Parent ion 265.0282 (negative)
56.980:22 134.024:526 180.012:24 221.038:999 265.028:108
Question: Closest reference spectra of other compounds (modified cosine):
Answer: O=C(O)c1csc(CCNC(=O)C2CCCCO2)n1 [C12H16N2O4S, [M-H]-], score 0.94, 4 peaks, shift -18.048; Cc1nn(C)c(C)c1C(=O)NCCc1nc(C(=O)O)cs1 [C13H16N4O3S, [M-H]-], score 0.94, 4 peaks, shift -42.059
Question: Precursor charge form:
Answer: [M-H]-
Question: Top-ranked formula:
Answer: C11H10N2O4S
Question: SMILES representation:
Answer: O=C(O)c1csc(CCNC(=O)c2ccco2)n1
Question: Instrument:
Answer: Orbitrap ID-X
Question: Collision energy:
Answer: 15% (normalized)
